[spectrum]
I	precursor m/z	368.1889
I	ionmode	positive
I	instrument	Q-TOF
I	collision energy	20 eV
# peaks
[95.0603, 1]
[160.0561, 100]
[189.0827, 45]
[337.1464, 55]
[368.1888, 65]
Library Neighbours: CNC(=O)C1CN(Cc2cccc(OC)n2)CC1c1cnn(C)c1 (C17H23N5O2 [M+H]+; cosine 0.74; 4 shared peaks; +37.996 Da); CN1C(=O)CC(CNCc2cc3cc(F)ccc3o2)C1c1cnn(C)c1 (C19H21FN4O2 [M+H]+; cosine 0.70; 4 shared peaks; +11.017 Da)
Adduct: [M+H]+
Formula: C20H22FN5O
Smiles: C(NCC1CC(=O)N(C)C1c1cnn(C)c1)c1ccc(F)c2cccnc12
